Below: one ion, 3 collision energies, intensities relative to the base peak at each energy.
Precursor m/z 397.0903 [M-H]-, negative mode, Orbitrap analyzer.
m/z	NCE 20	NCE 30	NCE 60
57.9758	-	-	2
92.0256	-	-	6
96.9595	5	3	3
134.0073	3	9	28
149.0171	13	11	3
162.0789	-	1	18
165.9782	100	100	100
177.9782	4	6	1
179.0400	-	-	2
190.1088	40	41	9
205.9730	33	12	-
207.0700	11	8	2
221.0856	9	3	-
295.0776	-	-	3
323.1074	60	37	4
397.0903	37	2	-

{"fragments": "207.0700 C9H11N4S-; 205.9730 C9H4NOS2-; 190.1088 C9H12N5-; 165.9782 C7H4NS2-; 162.0789 C7H8N5-; 134.0073 C7H4NS-", "formula": "C18H18N6OS2", "smiles": "CCN(CC)c1ncc(C#N)c(NC(=O)CSc2nc3ccccc3s2)n1"}
